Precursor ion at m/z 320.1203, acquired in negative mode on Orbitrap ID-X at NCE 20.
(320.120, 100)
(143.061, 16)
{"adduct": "[M-H]-", "candidate_formulas": "C19H16FN3O (-0.5 ppm), C11H18ClF2N7 (-1.4 ppm), C8H21F2N5O4S (-2.0 ppm), C13H21ClF5N (-2.2 ppm), C21H20ClN (-2.6 ppm); 23 CHNOPSFCl formulas within 5 ppm", "formula": "C19H16FN3O", "smiles": "O=C(NC1CCc2ccc(F)cc21)c1cn[nH]c1-c1ccccc1"}
